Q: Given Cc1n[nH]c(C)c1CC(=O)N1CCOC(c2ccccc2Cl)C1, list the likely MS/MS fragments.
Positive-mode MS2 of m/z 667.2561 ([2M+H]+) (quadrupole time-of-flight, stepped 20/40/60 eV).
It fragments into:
{"masses": [109.077, 198.071, 334.132], "heights": [0.18, 0.03, 1.00], "annotation": ["C6H9N2+", "", "C17H21ClN3O2+"]}
